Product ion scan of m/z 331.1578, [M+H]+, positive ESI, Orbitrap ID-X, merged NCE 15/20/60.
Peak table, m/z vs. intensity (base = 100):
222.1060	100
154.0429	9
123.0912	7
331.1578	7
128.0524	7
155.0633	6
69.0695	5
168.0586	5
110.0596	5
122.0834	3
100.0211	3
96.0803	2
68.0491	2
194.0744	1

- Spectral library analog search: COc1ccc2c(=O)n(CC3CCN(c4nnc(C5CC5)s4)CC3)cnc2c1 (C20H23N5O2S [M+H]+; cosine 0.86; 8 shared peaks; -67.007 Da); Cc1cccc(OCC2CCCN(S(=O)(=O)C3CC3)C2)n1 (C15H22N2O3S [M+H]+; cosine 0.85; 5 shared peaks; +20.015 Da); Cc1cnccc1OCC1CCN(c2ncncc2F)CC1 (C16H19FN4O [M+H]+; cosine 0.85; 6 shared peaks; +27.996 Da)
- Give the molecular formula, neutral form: C17H22N4OS
- Annotate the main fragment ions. 222.1060 C11H16N3S+; 168.0586 C7H10N3S+; 154.0429 C6H8N3S+; 110.0596 C6H8NO+; 69.0695 C5H9+
- Which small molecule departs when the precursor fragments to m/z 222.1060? C6H7NO
- What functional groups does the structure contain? pyridine; piperidine
- SMILES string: Cc1cnccc1OCC1CCN(c2nc(C3CC3)ns2)CC1
- Name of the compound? 4-{[1-(3-cyclopropyl-1,2,4-thiadiazol-5-yl)piperidin-4-yl]methoxy}-3-methylpyridine
